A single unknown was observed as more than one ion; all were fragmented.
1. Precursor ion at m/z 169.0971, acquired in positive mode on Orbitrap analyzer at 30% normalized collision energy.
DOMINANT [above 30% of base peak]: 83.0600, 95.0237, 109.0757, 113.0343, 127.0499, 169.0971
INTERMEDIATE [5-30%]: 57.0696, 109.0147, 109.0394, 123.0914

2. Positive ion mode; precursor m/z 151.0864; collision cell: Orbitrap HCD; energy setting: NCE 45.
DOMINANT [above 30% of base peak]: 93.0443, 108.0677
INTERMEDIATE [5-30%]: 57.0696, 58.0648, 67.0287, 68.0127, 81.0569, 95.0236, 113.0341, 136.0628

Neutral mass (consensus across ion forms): 168.0898 from 169.0971 as [M+H]+; 168.0897 from 151.0864 as [M+H-H2O]+
1. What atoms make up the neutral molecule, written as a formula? C8H12N2O2
2. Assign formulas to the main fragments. from the [M+H]+ precursor, 113.0343 C4H5N2O2+, 109.0757 C6H9N2+, 109.0394 C5H5N2O+, 95.0237 C4H3N2O+, 57.0696 C4H9+
3. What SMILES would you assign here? C(C)(C)(C)c1[nH]cnc1C(=O)O
